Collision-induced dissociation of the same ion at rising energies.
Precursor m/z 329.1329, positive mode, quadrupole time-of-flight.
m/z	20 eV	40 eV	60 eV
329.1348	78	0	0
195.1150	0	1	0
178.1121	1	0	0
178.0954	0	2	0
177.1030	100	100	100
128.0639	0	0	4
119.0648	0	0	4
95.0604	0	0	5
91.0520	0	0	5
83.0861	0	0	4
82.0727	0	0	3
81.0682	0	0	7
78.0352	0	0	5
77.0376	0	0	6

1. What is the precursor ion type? [M+H]+
2. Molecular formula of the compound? C13H15F3N6O
3. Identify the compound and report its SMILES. O=C(Nc1nnc(C(F)(F)F)[nH]1)c1cc(C2CCCCC2)n[nH]1
